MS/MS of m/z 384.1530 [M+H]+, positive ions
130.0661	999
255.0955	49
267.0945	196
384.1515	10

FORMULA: C21H19F2N3O2
FRAGMENTS: 267.0945 C13H13F2N2O2+; 255.0955 C12H13F2N2O2+
SMILES: CN(Cc1cc2ccccc2[nH]1)C(=O)C1CC(=O)N(c2c(F)cccc2F)C1
INSTRUMENT: Bruker timsTOF Pro 2
COLLISION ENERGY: 20 eV
CCS: 181.3
